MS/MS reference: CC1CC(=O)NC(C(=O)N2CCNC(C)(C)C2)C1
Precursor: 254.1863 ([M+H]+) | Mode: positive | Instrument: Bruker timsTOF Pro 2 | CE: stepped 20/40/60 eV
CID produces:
major, > 30 %: 254.186 183.113 112.076 | moderate, 5–30 %: 126.092 237.160 115.124 236.176
Collision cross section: 184.8
